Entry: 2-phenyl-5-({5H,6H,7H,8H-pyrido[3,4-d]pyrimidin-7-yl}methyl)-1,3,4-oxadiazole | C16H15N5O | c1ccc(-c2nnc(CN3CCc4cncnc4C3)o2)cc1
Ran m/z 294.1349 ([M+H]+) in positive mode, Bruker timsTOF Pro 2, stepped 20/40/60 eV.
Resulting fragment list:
Intense (over 30%):
148.088 [C8H10N3+]	135.079
Moderate (5 to 30%):
134.073 [C7H8N3+]	131.063 [C8H7N2+]	121.074	120.059	120.055	119.088	119.059	107.062 [C6H7N2+]	93.046 [C5H5N2+]	92.049 [C6H6N+]	77.040 [C6H5+]
Faint (up to 5%):
147.053	133.073	105.035
Ion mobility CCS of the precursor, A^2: 180.7
